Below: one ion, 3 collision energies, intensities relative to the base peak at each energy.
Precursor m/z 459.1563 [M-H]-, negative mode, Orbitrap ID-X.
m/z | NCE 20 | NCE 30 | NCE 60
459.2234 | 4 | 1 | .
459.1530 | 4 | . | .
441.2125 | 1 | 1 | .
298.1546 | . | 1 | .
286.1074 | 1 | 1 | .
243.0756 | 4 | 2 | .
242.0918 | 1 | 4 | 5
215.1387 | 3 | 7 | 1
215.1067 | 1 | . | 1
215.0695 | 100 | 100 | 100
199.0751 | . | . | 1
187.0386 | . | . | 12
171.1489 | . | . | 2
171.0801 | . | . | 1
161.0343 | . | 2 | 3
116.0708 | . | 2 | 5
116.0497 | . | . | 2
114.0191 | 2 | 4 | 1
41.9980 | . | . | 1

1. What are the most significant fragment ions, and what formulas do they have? 187.0386 C11H7O3-
2. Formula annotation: C26H24N2O6
3. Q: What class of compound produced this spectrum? Organic acids and derivatives > Carboxylic acids and derivatives
4. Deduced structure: O=C(COc1ccc2c3c(c(=O)oc2c1)CCCC3)NC(Cc1c[nH]c2ccccc12)C(=O)O
